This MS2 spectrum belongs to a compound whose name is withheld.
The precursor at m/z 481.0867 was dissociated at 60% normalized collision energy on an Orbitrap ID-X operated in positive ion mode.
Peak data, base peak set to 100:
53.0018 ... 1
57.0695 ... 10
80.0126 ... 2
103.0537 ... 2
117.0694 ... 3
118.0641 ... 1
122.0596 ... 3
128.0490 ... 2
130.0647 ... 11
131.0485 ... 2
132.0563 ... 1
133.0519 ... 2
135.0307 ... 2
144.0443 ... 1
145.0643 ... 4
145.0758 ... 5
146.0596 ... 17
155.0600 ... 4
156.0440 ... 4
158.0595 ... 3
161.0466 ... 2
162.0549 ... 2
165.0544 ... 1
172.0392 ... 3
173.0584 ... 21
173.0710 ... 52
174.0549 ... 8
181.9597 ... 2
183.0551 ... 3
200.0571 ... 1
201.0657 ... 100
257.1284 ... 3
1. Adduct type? [M+H]+
2. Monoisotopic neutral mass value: 480.0797
3. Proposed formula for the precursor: C23H22BrN4O3+
4. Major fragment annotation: 201.0657 C11H9N2O2+, 173.0710 C10H9N2O+, 155.0600 C10H7N2+, 145.0758 C9H9N2+, 57.0695 C4H9+
5. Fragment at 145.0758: C9H9N2+
6. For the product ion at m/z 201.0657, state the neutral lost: C12H13BrN2O
7. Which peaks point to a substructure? 57.0695 = butyl cation
8. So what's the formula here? C23H21BrN4O3
9. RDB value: 15
10. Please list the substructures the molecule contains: benzene ring, aryl bromide
11. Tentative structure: CCCCOc1ccc(-c2ccc(=O)n(Cc3nc(-c4ccccc4Br)no3)n2)cc1
12. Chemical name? 2-{[3-(2-BROMOPHENYL)-1,2,4-OXADIAZOL-5-YL]METHYL}-6-(4-BUTOXYPHENYL)-2,3-DIHYDROPYRIDAZIN-3-ONE
